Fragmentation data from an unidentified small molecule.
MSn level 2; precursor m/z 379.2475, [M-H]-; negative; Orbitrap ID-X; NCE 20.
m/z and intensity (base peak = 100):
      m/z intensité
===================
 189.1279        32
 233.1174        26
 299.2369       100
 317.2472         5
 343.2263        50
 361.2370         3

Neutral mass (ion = [M-H]-): 379.2475 + 1.0073 = 380.2548 Da.
At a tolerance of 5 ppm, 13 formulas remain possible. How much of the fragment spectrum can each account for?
C23H37FOS -0.4 ppm, 61%
C18H32N6O3 +3.1 ppm, 27%
C20H38F2O2S -3.4 ppm, 36%
C22H36O5 -3.9 ppm, 77%
The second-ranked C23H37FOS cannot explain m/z 233.1174, whereas C22H36O5 assigns it as C14H17O3-.
Best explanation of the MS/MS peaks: C22H36O5 (-3.9 ppm, RDBE 5).
Here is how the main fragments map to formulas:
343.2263 C22H31O3-, loss of two waters (H4O2)
317.2472 C21H33O2-, loss of CH2O3
299.2369 C21H31O-, loss of CH4O4
233.1174 C14H17O3-, loss of C8H18O2
189.1279 C13H17O-, loss of C9H18O4
Top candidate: Limaprost, C22H36O5, SMILES CCCCC(C)CC(O)C=CC1C(O)CC(=O)C1CCCCC=CC(=O)O
The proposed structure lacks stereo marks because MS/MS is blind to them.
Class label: Lipids and lipid-like molecules > Fatty Acyls > Fatty acids and conjugates
